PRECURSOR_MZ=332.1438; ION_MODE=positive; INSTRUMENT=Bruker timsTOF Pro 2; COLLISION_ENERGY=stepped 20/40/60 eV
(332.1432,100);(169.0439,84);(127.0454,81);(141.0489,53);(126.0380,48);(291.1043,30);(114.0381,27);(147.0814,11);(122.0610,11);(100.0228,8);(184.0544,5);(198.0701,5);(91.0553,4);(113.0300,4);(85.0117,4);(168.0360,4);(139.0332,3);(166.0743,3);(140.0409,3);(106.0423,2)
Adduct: [M+H]+
Candidate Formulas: C17H21N3O2S (+3.2 ppm), C9H26ClN7S2 (-4.3 ppm), C9H17F4N7O2 (-4.4 ppm); 54 CHNOPSFCl formulas within 10 ppm
Formula: C17H21N3O2S
Fragments: 291.1043 C14H17N3O2S+; 169.0439 C7H9N2OS+; 141.0489 C6H9N2S+; 127.0454 C6H9NS+; 126.0380 C6H8NS+
Smiles: C=CCOc1ccccc1CNC(=O)NCc1sc(C)nc1C
